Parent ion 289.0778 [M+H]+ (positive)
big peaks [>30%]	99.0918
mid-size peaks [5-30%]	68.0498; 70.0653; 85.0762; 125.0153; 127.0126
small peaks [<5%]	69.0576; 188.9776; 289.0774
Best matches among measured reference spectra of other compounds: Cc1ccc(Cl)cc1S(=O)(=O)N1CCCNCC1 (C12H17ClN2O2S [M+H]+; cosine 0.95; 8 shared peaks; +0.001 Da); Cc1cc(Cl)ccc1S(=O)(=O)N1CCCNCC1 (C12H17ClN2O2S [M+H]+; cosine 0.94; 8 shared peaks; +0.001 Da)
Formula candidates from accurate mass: C12H17ClN2O2S (+2.1 ppm), C10H19ClFO4P (+4.1 ppm), C17H14ClFO (-4.2 ppm), C10H8N8O3 (-4.9 ppm), C15H13FN2OS (-9.5 ppm); 52 CHNOPSFCl formulas within 10 ppm
Elemental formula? C12H17ClN2O2S
Which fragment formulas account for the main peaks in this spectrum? 188.9776 C7H6ClO2S+, 125.0153 C7H6Cl+, 99.0918 C5H11N2+, 85.0762 C4H9N2+, 70.0653 C4H8N+, 69.0576 C4H7N+, 68.0498 C4H6N+
Neutral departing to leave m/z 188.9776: C5H12N2
Tentative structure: c1(C)c(Cl)cccc1S(=O)(=O)N1CCCNCC1
Which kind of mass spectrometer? Bruker timsTOF Pro 2
Which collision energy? 40 eV
Collision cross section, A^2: 163.0
